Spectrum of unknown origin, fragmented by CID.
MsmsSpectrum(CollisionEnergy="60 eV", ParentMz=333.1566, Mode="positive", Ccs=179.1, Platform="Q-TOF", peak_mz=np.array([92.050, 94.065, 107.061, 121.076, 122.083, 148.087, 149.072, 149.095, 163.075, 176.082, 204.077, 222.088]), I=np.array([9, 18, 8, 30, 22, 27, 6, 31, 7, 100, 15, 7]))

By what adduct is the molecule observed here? [M+H]+. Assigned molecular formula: C16H20N4O4. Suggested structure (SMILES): Cc1nc2cc(=O)[nH]n2c(C)c1CC(=O)N(CC(=O)O)C1CCC1.
